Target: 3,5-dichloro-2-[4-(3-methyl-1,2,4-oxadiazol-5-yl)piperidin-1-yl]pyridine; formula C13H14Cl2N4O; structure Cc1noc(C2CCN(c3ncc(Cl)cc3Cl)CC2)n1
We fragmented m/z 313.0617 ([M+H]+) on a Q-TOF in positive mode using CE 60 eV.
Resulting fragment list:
145.956 <100>
174.983 <72>
161.975 <31>
109.980 <31>
111.995 <28>
165.023 <17>
139.006 <16>
186.983 <12>
200.999 <11>
172.967 <10>
198.984 <9>
227.014 <8>
Ion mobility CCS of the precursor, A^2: 164.8
